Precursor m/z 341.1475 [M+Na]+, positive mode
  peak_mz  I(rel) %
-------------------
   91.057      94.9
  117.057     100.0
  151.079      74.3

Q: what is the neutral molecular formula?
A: C17H22N2O4
Q: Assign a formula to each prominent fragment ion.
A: 117.057 C8H7N+
Q: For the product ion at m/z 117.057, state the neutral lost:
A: C9H15NNaO4
Q: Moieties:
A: carboxylic acid, amide, lactam, benzene ring
Q: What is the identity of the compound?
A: (2S)-4-methyl-2-[(2S)-2-(1-oxo-2,3-dihydro-1H-isoindol-2-yl)propanamido]pentanoic acid
Q: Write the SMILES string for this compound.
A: CC(C)CC(NC(=O)C(C)N1Cc2ccccc2C1=O)C(=O)O
Q: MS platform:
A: Bruker timsTOF Pro 2
Q: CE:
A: 60 eV
Q: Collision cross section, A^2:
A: 181.3
